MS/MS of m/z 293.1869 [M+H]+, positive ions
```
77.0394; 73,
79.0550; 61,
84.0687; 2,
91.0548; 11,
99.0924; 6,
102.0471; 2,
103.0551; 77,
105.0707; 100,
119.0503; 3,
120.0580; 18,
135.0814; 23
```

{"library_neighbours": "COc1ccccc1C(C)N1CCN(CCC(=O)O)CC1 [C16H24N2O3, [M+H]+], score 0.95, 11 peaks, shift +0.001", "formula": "C16H24N2O3", "groups": "ester; methoxy; tertiary amine; benzene ring; piperazine", "smiles": "COC(=O)CN1CCN(C(C)c2ccccc2OC)CC1", "name": "methyl 2-{4-[1-(2-methoxyphenyl)ethyl]piperazin-1-yl}acetate", "instrument": "Bruker timsTOF Pro 2", "collision_energy": "60 eV", "ccs": "167.5"}
